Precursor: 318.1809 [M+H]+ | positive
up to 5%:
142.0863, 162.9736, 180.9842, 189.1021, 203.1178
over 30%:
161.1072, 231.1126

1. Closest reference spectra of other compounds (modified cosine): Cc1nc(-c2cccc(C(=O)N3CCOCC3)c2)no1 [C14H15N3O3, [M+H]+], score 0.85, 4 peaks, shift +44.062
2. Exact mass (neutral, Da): 317.1739
3. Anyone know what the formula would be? C17H23N3O3
4. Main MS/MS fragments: 231.1126 C13H15N2O2+; 203.1178 C12H15N2O+; 189.1021 C11H13N2O+; 161.1072 C10H13N2+
5. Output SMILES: CC1(C)Nc2ccccc2N(CCC(=O)N2CCOCC2)C1=O
6. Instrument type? Orbitrap ID-X
7. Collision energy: NCE 30
